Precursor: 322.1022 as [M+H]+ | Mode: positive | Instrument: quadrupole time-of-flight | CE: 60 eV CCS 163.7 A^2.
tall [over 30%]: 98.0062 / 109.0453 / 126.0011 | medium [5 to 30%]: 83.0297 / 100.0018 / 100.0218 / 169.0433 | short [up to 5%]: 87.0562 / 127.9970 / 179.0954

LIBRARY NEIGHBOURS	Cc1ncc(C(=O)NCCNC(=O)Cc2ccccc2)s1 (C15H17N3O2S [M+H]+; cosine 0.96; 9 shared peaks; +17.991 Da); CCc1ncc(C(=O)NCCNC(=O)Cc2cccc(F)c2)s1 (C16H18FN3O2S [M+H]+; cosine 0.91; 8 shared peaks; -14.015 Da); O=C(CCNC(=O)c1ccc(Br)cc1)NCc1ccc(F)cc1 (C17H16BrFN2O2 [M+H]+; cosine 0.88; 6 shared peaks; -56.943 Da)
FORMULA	C15H16FN3O2S
PRECURSOR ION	C15H17FN3O2S+
FRAGMENTS	126.0011 C5H4NOS+, 109.0453 C7H6F+, 98.0062 C4H4NS+
SMILES	Cc1ncc(C(=O)NCCNC(=O)Cc2ccc(F)cc2)s1
